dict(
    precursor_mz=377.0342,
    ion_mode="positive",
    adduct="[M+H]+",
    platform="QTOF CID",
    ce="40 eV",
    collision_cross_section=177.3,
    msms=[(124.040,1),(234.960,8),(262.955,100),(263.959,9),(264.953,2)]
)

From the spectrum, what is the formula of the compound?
C15H12ClF3N2O2S
Annotated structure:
NC(=O)C1CCN(C(=O)c2sc3cc(C(F)(F)F)ccc3c2Cl)C1
